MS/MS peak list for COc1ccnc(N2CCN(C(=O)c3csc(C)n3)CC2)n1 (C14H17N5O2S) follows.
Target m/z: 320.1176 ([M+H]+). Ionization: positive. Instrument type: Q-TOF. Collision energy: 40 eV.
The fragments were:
dominant, > 30 % at m/z 126.001 [C5H4NOS+].
intermediate, 5–30 % at m/z 98.006 [C4H4NS+],125.017 [C5H5N2S+],152.082 [C7H10N3O+],169.044 [C7H9N2OS+].
Collision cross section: 169.0
